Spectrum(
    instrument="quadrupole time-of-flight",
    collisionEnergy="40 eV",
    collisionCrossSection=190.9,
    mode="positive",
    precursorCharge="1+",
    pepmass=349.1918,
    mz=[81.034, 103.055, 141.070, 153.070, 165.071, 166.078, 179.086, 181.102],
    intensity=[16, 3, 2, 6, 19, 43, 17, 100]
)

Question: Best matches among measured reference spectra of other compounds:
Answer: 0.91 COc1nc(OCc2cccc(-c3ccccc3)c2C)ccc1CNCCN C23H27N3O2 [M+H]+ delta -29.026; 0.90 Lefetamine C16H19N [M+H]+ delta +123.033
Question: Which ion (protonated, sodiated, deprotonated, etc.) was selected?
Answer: [M+H]+
Question: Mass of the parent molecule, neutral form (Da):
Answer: 348.1838
Question: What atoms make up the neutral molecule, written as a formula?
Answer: C22H24N2O2
Question: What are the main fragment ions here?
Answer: 181.102 C14H13+; 166.078 C13H10+; 165.071 C13H9+
Question: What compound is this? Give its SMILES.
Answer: CC(NCC(=O)N(C)Cc1ccco1)c1ccc(-c2ccccc2)cc1
Question: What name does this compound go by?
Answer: 2-[(1-{[1,1'-biphenyl]-4-yl}ethyl)amino]-N-[(furan-2-yl)methyl]-N-methylacetamide
